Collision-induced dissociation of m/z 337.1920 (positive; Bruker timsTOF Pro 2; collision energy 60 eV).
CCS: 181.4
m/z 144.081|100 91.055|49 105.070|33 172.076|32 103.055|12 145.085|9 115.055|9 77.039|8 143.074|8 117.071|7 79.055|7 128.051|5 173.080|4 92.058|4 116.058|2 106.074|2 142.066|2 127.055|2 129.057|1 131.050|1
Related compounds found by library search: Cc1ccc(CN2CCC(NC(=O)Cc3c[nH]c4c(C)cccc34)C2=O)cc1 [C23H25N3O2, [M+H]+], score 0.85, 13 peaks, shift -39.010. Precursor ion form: [M+H]+. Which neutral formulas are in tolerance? C21H24N2O2 (+2.8 ppm), C17H30ClFO3 (-6.0 ppm), C18H28N2O2S (-7.2 ppm), C26H24 (-9.2 ppm); 31 CHNOPSFCl formulas within 10 ppm. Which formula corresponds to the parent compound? C21H24N2O2. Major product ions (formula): 172.076 C11H10NO+; 144.081 C10H10N+; 143.074 C10H9N+; 115.055 C9H7+; 105.070 C8H9+; 103.055 C8H7+; 91.055 C7H7+; 77.039 C6H5+. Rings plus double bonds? 11. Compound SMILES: CN(Cc1cc2ccccc2n(C)c1=O)C(CCO)c1ccccc1. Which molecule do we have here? 3-{[(3-hydroxy-1-phenylpropyl)(methyl)amino]methyl}-1-methyl-1,2-dihydroquinolin-2-one.
